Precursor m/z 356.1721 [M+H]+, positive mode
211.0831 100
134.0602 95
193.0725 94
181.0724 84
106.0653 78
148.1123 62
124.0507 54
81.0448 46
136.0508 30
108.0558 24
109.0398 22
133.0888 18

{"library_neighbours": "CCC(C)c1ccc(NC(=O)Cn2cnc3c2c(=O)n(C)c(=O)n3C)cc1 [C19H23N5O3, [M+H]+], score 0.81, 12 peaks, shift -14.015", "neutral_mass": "355.1644", "formula": "C18H21N5O3", "fragments": "193.0725 C8H9N4O2+; 181.0724 C7H9N4O2+; 148.1123 C10H14N+; 134.0602 C8H8NO+; 133.0888 C9H11N+; 106.0653 C7H8N+", "smiles": "CC(C)c1ccc(NC(=O)Cn2cnc3c2c(=O)n(C)c(=O)n3C)cc1", "instrument": "Orbitrap ID-X", "collision_energy": "60% (normalized)"}
